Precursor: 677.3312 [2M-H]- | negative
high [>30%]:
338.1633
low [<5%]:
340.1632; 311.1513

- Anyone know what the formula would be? C18H21N5O2
- Determine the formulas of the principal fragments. 338.1633 C18H20N5O2-
- Write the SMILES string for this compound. C1N(C(=O)c2ccccc2)CCC12CCN(C(=O)c1c[nH]nn1)CC2
- MS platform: Bruker timsTOF Pro 2
- Energy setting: 20/40/60 eV combined
